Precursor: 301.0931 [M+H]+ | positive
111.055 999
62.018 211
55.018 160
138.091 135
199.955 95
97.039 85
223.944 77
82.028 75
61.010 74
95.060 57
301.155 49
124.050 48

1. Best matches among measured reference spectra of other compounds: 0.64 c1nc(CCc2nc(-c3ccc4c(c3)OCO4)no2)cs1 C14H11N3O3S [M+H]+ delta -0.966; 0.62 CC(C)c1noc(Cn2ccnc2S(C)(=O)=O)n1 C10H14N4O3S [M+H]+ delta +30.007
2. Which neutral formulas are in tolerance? C14H12N4O4 (-0.1 ppm), C10H16F3N2O3P (+2.5 ppm), C9H13ClN8O2 (+2.7 ppm), C16H19Cl2F (+3.5 ppm), C15H13FN4S (+4.4 ppm); 24 CHNOPSFCl formulas within 5 ppm
3. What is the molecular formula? C14H12N4O4
4. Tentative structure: Cc1noc(C2CN(C(=O)c3cc(-c4ccco4)on3)C2)n1
5. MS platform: Orbitrap ID-X
6. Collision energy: NCE 30%
